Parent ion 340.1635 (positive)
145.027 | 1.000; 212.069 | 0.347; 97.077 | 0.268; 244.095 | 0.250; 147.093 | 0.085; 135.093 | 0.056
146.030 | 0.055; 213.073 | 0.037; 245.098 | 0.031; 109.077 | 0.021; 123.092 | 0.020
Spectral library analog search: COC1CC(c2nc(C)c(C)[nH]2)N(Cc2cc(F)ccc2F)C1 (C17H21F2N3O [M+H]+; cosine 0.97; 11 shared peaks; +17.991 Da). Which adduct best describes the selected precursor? [M+H]+. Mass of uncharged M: 339.1558. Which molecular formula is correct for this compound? C17H20F3N3O. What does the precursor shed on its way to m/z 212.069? C6H12N2O. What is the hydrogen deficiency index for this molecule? 8. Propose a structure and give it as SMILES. COC1CC(c2nc(C)c(C)[nH]2)N(Cc2cc(F)c(F)cc2F)C1. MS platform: Bruker timsTOF Pro 2. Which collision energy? 40 eV. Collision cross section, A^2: 173.6.
